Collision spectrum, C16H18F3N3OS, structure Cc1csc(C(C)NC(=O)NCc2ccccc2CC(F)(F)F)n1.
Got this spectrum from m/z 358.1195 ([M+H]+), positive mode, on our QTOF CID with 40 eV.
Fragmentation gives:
mz,intensity
126.038,999
173.058,50
128.034,44
73.011,35
153.051,22
CCS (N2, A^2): 175.1
